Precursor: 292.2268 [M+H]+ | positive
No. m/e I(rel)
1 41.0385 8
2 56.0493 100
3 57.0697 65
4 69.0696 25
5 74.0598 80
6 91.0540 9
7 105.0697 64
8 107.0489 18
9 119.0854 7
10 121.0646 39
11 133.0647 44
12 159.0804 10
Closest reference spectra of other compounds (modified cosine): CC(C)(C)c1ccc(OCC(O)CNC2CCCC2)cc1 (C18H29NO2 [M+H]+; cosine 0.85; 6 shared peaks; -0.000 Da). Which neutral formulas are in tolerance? C18H29NO2 (-1.0 ppm), C11H29N7S (-3.4 ppm), C11H26FN7O (+4.2 ppm); 5 CHNOPSFCl formulas within 5 ppm. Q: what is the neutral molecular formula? C18H29NO2. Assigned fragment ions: 133.0647 C9H9O+, 105.0697 C8H9+, 74.0598 C3H8NO+, 57.0697 C4H9+, 56.0493 C3H6N+. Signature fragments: 91.0540 = benzyl/tropylium; 57.0697 = butyl cation. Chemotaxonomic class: Phenol ethers. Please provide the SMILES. CC(C)(C)NCC(O)COc1ccccc1C1CCCC1. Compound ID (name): penbutolol. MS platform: Orbitrap ID-X. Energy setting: NCE 60%.
